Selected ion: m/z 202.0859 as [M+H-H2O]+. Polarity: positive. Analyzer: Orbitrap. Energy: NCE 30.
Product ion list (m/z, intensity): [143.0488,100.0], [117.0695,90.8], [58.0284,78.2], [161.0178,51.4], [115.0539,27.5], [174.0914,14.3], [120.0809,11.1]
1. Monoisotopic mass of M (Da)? 219.0895
2. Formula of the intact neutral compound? C12H13NO3
3. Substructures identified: carboxylic acid, lactam, benzene ring
4. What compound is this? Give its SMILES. CN1C(=O)CC(C(=O)O)C1c1ccccc1
5. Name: 1-methyl-5-oxo-2-phenylpyrrolidine-3-carboxylic acid
